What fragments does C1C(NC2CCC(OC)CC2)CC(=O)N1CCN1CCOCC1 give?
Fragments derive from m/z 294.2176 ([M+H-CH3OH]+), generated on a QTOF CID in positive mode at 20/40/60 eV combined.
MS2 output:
* 68.050; 66 = C4H6N+
* 77.039; 24 = C6H5+
* 79.055; 74 = C6H7+
* 81.070; 117 = C6H9+
* 82.066; 96 = C5H8N+
* 85.077; 41 = C4H9N2+
* 100.076; 49 = C5H10NO+
* 110.060; 401 = C6H8NO+
* 114.092; 26 = C6H12NO+
* 120.081; 62 = C8H10N+
* 127.087; 33 = C6H11N2O+
* 148.112; 22 = C10H14N+
* 165.139; 66 = C10H17N2+
* 207.149; 588 = C12H19N2O+
* 294.218; 999 = C16H28N3O2+
Ion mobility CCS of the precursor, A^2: 173.9
